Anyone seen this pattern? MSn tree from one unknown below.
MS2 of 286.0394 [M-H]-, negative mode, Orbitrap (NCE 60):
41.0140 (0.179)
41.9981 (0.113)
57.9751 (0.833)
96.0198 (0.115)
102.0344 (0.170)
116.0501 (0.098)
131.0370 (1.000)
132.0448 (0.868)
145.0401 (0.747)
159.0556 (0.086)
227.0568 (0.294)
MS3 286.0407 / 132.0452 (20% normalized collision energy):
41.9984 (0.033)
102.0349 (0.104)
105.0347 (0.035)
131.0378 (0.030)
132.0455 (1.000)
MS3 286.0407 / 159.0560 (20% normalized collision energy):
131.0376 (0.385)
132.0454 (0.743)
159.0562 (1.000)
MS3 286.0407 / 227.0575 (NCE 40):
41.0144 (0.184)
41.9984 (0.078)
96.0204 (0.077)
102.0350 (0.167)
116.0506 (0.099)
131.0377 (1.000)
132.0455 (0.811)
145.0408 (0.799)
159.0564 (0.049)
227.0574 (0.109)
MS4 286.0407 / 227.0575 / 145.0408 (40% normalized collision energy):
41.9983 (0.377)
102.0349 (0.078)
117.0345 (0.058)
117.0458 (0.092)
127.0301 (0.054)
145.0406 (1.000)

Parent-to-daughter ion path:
C12H8N5O2S-, minus C3HN3OS gives C9H7N2O-
C12H8N5O2S-, minus CHNS gives C11H7N4O2-, minus C3H2N2O gives C8H5N2O-
{"formula": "C12H9N5O2S", "smiles": "O=C(Cn1ncc2ccccc2c1=O)Nc1nncs1", "name": "2-(1-oxophthalazin-2(1H)-yl)-N-(1,3,4-thiadiazol-2-yl)acetamide"}
